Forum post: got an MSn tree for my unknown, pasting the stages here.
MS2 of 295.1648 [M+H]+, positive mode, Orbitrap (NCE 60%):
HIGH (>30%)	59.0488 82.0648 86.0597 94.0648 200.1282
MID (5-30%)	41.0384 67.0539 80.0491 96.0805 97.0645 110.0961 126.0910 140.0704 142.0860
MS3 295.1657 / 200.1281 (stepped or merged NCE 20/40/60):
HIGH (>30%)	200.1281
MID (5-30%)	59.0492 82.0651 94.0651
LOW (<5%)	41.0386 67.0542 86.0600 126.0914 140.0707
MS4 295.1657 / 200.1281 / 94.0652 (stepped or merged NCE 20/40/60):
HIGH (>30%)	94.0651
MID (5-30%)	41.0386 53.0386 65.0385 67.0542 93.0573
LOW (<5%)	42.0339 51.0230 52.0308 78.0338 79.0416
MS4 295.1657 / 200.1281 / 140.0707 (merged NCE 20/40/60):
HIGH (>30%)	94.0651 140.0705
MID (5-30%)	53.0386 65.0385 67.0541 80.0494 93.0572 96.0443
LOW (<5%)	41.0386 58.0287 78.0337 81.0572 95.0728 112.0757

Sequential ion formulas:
C15H23N2O4+, minus C5H5NO gives C10H18NO3+, minus C4H10O3 gives C6H8N+
C15H23N2O4+, minus C5H5NO gives C10H18NO3+, minus C3H8O gives C7H10NO2+
{"formula": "C15H22N2O4", "smiles": "CCOCC(=O)N1CC(OC)CC1COc1cccnc1"}
